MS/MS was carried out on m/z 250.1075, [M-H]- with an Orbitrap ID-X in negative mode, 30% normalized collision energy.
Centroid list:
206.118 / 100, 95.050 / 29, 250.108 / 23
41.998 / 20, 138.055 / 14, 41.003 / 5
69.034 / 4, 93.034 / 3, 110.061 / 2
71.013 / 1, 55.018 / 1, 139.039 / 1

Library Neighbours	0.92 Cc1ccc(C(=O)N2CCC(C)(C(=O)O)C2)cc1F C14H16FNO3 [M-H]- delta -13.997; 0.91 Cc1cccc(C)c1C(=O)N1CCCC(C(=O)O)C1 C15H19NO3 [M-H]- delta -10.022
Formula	C13H17NO4
Fragments	206.118 C12H16NO2-, 138.055 C7H8NO2-, 95.050 C6H7O-, 69.034 C4H5O-, 41.998 CNO-, 41.003 C2HO-
Groups	carboxylic acid, amide, pyrrolidine, furan
Smiles	Cc1cc(C)c(C(=O)N2CCC(C)(C(=O)O)C2)o1
